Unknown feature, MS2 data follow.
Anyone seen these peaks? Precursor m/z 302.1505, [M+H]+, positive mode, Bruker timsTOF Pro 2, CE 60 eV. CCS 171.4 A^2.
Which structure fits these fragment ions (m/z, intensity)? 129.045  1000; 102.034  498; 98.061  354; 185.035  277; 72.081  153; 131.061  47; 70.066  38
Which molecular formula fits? C16H19N3O3
Molecular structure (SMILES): CCOC(=O)c1[nH]c2ccccc2c1NC(=O)N1CCCC1
Proposed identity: ethyl 3-[(pyrrolidine-1-carbonyl)amino]-1H-indole-2-carboxylate
